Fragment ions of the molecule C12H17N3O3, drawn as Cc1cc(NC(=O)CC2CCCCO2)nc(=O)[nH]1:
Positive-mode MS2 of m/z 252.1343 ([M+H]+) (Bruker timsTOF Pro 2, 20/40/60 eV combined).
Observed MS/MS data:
252.135;14%
152.046;3%
126.067;100%
109.040;9%
108.056;7%
85.065;20%
83.060;4%
67.054;2%
67.029;2%
